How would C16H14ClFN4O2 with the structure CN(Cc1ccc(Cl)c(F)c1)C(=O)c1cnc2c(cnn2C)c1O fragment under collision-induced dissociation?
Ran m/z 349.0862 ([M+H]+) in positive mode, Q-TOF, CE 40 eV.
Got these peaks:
{"x": [93.046,107.030,132.057,143.007,148.051,162.067,176.046],
 "ab": [3,3,3,100,4,9,73]}
Collision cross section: 180.6
